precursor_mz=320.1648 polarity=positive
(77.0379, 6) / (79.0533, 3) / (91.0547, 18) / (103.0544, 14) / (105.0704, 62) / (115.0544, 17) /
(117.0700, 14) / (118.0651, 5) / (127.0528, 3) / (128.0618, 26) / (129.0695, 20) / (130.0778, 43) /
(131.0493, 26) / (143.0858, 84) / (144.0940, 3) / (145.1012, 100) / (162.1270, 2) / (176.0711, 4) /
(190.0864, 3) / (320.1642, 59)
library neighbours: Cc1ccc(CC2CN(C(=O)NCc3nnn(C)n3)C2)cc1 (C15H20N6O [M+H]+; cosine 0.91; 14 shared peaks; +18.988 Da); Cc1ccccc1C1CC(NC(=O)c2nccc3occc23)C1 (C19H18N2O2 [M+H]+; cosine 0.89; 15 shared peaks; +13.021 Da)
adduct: [M+H-H2O]+
neutral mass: 337.1678
formula: C21H23NO3
smiles: Cc1cccc(CC2CN(C(=O)CC(C(=O)O)c3ccccc3)C2)c1
name: 4-{3-[(3-methylphenyl)methyl]azetidin-1-yl}-4-oxo-2-phenylbutanoic acid
instrument: Bruker timsTOF Pro 2
collision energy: stepped 20/40/60 eV
ccs: 173.7
